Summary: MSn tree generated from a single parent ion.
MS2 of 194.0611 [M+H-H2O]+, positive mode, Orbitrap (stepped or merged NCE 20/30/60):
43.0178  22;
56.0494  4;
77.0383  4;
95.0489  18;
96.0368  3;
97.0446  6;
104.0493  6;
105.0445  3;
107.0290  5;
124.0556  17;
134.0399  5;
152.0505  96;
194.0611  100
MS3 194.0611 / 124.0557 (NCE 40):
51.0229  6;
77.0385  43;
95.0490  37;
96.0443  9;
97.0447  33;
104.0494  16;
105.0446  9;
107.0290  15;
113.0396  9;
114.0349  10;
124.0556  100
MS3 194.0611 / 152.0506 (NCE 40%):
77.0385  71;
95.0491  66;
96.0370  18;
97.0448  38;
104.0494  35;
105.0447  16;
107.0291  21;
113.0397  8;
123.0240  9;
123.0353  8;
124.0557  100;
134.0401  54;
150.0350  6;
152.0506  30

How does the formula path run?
C10H9FNO2+, minus C3H2O2 gives C7H7FN+
C10H9FNO2+, minus C2H2O gives C8H7FNO+
{"formula": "C10H10FNO3", "smiles": "CC(=O)N(C)c1c(F)cccc1C(=O)O"}
